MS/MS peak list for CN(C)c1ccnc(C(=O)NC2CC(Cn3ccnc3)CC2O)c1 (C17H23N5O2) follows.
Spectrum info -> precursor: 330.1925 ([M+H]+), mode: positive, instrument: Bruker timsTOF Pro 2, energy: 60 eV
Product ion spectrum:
67.054 32 C5H7+
69.044 35 C3H5N2+
77.039 73 C6H5+
78.033 31 C5H4N+
79.042 131 C5H5N+
80.051 20 C5H6N+
81.057 81 C5H7N+
92.051 22 C6H6N+
93.058 81 C6H7N+
94.065 107 C6H8N+
95.060 48 C5H7N2+
104.049 32 C7H6N+
106.053 242 C6H6N2+
119.060 23 C7H7N2+
121.076 999 C7H9N2+
148.088 84 C8H10N3+
Collision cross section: 187.5
